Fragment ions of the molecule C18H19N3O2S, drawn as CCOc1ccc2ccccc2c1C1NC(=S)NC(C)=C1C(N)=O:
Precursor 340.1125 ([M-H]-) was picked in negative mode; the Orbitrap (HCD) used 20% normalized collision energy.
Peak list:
+++ 30-100% at m/z 168.023 [C6H6N3OS-] / 57.975 [CNS-].
++ 5-30% at m/z 125.017 [C5H5N2S-].
